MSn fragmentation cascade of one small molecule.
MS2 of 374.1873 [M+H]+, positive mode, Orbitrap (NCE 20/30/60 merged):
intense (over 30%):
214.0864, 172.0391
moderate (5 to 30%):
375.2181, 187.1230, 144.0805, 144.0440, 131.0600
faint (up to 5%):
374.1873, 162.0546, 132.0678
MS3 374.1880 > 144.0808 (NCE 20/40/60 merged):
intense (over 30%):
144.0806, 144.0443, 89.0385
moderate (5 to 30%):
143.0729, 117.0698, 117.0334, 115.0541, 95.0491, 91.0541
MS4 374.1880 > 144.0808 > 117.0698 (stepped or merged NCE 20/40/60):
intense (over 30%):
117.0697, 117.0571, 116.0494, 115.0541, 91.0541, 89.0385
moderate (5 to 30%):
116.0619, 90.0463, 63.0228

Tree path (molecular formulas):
C23H24N3O2+ -(C13H14N2O2)-> C10H10N+ -(CHN)-> C9H9+
Q: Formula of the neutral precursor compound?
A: C23H23N3O2
Q: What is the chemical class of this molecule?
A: Organoheterocyclic compounds > Isoquinolines and derivatives > Isoquinolones and derivatives
Q: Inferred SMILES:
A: c1cccc2[nH]cc(CCNC(=O)c3cn(C(C)C)c(=O)c4ccccc34)c12
